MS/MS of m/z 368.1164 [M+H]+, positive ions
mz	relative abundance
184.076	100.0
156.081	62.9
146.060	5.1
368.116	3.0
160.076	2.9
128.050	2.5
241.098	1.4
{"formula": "C20H18ClN3O2", "fragments": "184.076 C12H10NO+, 156.081 C11H10N+", "smiles": "O=C(CCc1ccc2ccccc2n1)NCC(=O)Nc1ccc(Cl)cc1", "instrument": "Orbitrap ID-X", "collision_energy": "stepped or merged NCE 20/30/60"}
